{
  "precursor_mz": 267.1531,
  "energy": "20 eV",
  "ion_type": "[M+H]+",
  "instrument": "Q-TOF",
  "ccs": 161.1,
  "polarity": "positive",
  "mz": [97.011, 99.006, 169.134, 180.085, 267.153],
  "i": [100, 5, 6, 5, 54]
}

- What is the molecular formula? C14H22N2OS
- Translate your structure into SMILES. C1CC(NC(=O)CCC)CN(Cc2cccs2)C1
- What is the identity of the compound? N-{1-[(thiophen-2-yl)methyl]piperidin-3-yl}butanamide
